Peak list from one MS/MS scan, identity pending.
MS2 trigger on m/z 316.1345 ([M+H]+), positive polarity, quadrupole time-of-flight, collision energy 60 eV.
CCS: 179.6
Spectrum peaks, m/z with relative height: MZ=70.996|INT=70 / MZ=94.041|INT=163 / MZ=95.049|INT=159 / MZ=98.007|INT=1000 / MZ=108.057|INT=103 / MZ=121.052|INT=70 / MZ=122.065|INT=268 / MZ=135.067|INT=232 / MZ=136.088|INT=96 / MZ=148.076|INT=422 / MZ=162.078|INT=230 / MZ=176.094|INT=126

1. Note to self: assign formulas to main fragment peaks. 176.094 C8H10N5+, 162.078 C7H8N5+, 135.067 C6H7N4+, 121.052 C5H5N4+, 98.007 C4H4NS+
2. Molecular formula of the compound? C14H17N7S
3. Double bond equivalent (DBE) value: 10
4. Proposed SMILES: Cc1nc2cncc(N3CCN(Cc4cncs4)CC3)n2n1
5. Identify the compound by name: 1-{2-methyl-[1,2,4]triazolo[1,5-a]pyrazin-5-yl}-4-[(1,3-thiazol-5-yl)methyl]piperazine
